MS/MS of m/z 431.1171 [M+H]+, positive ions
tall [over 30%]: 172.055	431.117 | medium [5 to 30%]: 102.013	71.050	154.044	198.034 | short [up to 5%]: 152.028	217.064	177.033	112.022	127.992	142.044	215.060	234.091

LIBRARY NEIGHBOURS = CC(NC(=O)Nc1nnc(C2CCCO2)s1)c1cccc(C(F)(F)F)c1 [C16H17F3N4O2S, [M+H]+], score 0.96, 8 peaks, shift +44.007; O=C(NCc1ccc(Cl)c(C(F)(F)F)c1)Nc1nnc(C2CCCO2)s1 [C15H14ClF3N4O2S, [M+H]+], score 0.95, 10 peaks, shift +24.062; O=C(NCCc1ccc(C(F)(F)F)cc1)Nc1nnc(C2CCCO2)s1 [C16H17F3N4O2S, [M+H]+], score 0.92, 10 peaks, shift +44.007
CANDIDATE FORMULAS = C11H18F4N10S2 (+1.1 ppm), C18H18F4N4O2S (+2.7 ppm), C24H19N2O4P (+3.7 ppm), C18H23F5O2S2 (+9.0 ppm); 275 CHNOPSFCl formulas within 10 ppm
FORMULA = C18H18F4N4O2S
SMILES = O=C(NCC1(c2cc(F)cc(C(F)(F)F)c2)CC1)Nc1nnc(C2CCCO2)s1
INSTRUMENT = Bruker timsTOF Pro 2
COLLISION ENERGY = stepped 20/40/60 eV
CCS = 192.3
